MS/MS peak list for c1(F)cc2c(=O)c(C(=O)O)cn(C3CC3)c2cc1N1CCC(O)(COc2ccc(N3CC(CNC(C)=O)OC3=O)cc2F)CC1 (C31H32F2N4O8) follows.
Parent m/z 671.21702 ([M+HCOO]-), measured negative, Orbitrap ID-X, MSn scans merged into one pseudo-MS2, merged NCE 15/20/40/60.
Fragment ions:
41.99831 9 CNO-; 50.00339 9 C3N-; 58.02962 40 C2H4NO-; 76.01911 37 C5H2N-; 104.01404 22 C6H2NO-; 124.02033 7 C6H3FNO-; 125.02796 9; 131.03755 4; 132.04533 20 C8H6NO-; 138.03569 31 C7H5FNO-; 144.04530 18; 150.03602 3 C8H5FNO-; 152.01523 4 C7H3FNO2-; 152.05160 66 C8H7FNO-; 161.07210 3; 164.05156 10 C9H7FNO-; 223.08812 31 C14H11N2O-; 267.07759 100 C15H11N2O3-; 581.22072 33 C30H31F2N4O6-; 625.20934 27 C31H31F2N4O8-
